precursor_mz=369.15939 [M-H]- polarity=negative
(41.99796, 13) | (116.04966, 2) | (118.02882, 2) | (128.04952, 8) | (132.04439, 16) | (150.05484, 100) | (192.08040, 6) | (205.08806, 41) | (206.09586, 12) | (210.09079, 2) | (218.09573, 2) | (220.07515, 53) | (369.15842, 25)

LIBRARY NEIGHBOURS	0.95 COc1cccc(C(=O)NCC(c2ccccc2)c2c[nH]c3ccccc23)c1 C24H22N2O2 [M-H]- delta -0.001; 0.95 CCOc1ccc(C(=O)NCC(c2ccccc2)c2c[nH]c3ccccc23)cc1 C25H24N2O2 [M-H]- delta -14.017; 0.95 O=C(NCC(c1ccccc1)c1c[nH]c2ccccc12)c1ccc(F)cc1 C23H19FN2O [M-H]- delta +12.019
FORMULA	C24H22N2O2
FRAGMENTS	220.07515 C15H10NO-, 205.08806 C15H11N-, 150.05484 C8H8NO2-, 132.04439 C8H6NO-, 41.99796 CNO-
RDBE	15
CLASS	Organoheterocyclic compounds / Indoles and derivatives
NAME	N-[2-(1H-indol-3-yl)-2-phenylethyl]-4-methoxybenzamide
SMILES	c1cccc2c(C(CNC(=O)c3ccc(OC)cc3)c3ccccc3)c[nH]c12
INSTRUMENT	Orbitrap ID-X
COLLISION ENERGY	30% (normalized)
